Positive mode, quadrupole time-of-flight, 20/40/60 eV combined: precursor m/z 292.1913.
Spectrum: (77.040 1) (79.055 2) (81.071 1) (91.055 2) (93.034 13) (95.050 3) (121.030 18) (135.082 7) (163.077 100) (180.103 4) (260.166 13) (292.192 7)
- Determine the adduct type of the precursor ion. [M+H]+
- Anyone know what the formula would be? C17H25NO3
- Assigned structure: CCCOc1cccc(C(=O)NCC2(COC)CCC2)c1
